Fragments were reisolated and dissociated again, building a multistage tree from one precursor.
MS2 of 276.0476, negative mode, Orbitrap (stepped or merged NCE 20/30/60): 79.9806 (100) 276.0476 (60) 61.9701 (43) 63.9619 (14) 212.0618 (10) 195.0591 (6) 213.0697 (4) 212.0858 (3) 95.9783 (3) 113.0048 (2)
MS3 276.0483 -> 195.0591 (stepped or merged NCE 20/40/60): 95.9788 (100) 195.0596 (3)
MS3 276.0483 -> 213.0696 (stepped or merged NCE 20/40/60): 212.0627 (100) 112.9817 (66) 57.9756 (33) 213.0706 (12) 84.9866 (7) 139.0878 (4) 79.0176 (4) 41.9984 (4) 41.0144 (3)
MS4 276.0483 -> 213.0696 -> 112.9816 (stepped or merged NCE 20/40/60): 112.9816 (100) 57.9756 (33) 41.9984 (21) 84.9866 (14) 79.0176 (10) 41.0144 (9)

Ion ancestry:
C9H14N3O3S2- -(H3NO2S)-> C9H11N2OS-
{"adduct": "[M-H]-", "formula": "C9H15N3O3S2", "smiles": "C1C(O)CCCC1Nc1ncc(S(N)(=O)=O)s1"}
